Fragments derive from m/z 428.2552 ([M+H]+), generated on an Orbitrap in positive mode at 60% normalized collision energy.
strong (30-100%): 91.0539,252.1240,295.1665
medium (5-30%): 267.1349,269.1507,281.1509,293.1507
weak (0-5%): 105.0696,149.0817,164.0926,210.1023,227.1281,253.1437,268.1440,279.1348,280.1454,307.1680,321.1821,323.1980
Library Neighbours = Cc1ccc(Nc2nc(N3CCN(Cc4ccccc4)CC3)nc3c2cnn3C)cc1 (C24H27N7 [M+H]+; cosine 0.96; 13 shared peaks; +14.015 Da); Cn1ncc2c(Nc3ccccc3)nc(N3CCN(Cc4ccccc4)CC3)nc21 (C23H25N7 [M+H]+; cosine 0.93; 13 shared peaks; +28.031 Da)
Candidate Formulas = C25H29N7 (-1.2 ppm), C22H30FN7O (-3.9 ppm), C19H34ClN7O2 (+3.9 ppm); 33 CHNOPSFCl formulas within 5 ppm
Formula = C25H29N7
Fragments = 295.1665 C16H19N6+; 252.1240 C14H14N5+; 91.0539 C7H7+
Smiles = Cc1ccc(Nc2nc(N3CCN(Cc4ccccc4)CC3)nc3c2cnn3C)cc1C
